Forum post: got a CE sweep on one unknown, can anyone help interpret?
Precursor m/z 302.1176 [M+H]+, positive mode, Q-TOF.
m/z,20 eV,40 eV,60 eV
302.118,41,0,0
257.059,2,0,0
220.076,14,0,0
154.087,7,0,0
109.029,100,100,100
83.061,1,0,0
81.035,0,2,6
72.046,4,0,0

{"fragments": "220.076 C7H14N3O3S+; 109.029 C6H5O2+", "formula": "C12H19N3O4S", "smiles": "Cc1ccoc1C(=O)N1CCN(S(=O)(=O)N(C)C)CC1", "name": "N,N-dimethyl-4-(3-methylfuran-2-carbonyl)piperazine-1-sulfonamide"}
